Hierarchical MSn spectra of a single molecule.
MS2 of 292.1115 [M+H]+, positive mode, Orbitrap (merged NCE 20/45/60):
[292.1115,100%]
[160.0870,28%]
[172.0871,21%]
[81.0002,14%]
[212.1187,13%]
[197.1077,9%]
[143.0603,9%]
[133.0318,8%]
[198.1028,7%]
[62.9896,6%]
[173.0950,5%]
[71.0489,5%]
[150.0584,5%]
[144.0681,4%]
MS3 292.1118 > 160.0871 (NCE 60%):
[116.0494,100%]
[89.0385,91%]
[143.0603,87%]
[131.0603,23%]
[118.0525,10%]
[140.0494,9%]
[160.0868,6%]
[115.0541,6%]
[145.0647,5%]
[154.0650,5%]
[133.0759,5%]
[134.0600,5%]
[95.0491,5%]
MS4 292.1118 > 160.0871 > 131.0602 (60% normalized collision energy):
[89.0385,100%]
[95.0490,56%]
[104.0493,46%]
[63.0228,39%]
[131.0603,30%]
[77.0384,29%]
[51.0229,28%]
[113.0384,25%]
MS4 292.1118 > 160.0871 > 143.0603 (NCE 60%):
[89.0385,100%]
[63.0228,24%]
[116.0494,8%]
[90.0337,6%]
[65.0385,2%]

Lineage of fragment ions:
C14H18N3O2S+ -(C5H8O2S)-> C9H10N3+ -(CH3N)-> C8H7N2+
C14H18N3O2S+ -(C5H8O2S)-> C9H10N3+ -(H3N)-> C9H7N2+
{"formula": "C14H17N3O2S", "smiles": "Cc1ccc2ncnc(NCC3(S(C)(=O)=O)CC3)c2c1"}
